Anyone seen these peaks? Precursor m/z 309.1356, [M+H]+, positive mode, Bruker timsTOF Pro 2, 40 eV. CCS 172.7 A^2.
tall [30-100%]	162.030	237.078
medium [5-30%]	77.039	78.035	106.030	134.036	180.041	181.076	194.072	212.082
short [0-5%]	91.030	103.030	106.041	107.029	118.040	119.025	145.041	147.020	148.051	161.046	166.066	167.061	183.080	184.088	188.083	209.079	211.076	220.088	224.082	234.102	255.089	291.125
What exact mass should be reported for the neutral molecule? 308.1273. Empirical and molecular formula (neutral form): C17H16N4O2. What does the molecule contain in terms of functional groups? amide; benzene ring; pyridine. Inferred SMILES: O=C(c1cccn2c(=O)[nH]nc12)N(CC1CC1)c1ccccc1.
